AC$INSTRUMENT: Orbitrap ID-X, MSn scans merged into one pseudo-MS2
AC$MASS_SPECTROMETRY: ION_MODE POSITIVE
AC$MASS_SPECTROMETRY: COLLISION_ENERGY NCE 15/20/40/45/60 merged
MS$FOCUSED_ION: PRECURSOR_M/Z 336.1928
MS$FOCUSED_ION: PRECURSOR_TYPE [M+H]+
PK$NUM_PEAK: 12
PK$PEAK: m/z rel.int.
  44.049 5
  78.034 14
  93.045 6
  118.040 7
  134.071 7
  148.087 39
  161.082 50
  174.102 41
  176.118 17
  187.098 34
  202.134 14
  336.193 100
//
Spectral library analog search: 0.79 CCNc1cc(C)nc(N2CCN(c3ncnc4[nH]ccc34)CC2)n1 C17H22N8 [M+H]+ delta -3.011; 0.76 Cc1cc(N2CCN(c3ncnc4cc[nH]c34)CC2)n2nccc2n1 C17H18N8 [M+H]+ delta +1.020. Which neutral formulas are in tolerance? C18H21N7 (-1.0 ppm), C17H31ClFNS (+1.6 ppm), C17H25N3O4 (+3.0 ppm), C15H27F2N3OS (+3.7 ppm), C15H22FN7O (-4.4 ppm); 12 CHNOPSFCl formulas within 5 ppm. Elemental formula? C18H21N7. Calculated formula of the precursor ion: C18H22N7+. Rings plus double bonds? 12. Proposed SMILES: c1nc(C2CCC2)cc(N2CCN(c3ncnc4cc[nH]c34)CC2)n1.
